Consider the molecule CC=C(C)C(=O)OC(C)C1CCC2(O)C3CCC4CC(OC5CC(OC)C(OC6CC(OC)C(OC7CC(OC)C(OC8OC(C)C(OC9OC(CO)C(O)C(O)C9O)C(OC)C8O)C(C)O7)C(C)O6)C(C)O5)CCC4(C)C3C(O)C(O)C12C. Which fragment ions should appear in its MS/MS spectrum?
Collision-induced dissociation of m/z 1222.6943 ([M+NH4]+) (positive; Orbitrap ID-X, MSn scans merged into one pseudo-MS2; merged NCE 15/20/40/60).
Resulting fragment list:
433.2955 | 28; 333.2431 | 20; 315.2323 | 18; 297.2220 | 12; 287.2376 | 4; 273.1338 | 27; 171.1171 | 3; 161.0807 | 8; 145.0859 | 30; 133.1014 | 3;
121.1012 | 6; 113.0596 | 15; 97.0647 | 100; 95.0489 | 20; 83.0491 | 3; 79.0540 | 7; 69.0699 | 6; 59.0492 | 6; 43.0179 | 17; 41.0387 | 8
